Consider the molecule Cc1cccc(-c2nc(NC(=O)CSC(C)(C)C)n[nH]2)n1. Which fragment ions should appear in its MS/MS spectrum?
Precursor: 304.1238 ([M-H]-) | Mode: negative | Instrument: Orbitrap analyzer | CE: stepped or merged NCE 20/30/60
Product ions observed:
m/z | Abund
67.0296 | 0.07
71.9670 | 0.07
174.0778 | 1.00
200.0570 | 0.45
247.0524 | 0.31
248.0602 | 0.13
304.1229 | 1.00
